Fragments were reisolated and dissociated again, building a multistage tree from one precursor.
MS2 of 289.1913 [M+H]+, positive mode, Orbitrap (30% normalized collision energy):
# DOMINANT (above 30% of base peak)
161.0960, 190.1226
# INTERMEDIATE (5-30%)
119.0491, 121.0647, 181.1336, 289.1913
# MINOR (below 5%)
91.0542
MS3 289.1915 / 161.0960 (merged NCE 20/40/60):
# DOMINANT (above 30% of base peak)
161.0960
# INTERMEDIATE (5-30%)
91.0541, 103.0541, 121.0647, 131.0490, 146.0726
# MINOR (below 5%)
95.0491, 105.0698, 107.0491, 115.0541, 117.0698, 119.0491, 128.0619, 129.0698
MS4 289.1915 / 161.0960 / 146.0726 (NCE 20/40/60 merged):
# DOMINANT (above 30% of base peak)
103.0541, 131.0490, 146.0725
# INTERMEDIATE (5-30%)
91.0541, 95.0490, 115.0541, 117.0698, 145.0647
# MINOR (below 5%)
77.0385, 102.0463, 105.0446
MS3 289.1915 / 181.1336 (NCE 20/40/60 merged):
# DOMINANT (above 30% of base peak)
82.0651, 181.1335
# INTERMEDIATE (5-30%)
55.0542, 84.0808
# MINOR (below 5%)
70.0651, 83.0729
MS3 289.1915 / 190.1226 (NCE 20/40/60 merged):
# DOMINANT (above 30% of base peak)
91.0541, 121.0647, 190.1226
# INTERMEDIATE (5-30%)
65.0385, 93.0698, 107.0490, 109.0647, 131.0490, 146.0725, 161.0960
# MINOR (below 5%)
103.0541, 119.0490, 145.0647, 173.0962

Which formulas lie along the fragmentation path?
C17H25N2O2+, minus C6H12N2O gives C11H13O+, minus CH3 gives C10H10O+
C17H25N2O2+, minus C7H8O gives C10H17N2O+
C17H25N2O2+, minus C5H9NO gives C12H16NO+
1. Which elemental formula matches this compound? C17H24N2O2
2. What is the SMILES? COc1ccccc1C1CCCN1CC(=O)NCC1CC1
